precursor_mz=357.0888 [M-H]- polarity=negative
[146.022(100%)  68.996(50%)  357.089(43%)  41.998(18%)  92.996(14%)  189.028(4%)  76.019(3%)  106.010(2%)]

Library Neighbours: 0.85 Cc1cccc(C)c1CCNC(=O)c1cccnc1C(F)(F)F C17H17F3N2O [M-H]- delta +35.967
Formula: C16H17F3N2O2S
Smiles: O=C(NCCC(CCO)c1cccs1)c1ccc(C(F)(F)F)nc1
Instrument: Orbitrap ID-X, MSn scans merged into one pseudo-MS2
Collision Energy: merged NCE 20/30/40/45/60
